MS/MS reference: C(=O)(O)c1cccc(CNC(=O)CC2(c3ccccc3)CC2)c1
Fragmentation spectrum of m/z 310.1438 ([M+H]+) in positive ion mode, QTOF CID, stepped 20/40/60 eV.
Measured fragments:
Tall	91.0550; 135.0449
Medium	77.0391; 79.0546; 105.0706; 107.0498; 133.1021; 292.1334; 310.1440
Short	89.0389; 131.0862
CCS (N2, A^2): 175.0
